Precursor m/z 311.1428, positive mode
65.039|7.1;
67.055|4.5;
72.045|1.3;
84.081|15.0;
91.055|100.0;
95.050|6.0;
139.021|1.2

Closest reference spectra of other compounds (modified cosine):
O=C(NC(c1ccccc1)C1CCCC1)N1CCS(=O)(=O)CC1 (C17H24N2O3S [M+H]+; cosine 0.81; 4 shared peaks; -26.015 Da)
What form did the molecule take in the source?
[M+H]+
What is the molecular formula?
C15H22N2O3S
Translate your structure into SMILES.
CCNC(=O)C1(NS(=O)(=O)c2ccc(C)cc2)CCCC1
Instrument:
Bruker timsTOF Pro 2
Collision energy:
60 eV
Collision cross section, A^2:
170.0
